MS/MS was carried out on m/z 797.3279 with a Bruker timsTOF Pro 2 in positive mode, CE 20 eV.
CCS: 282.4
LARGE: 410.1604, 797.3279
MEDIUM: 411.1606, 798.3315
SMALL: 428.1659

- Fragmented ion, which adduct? [2M+Na]+
- Give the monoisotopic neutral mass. 387.1695
- So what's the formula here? C22H21N5O2
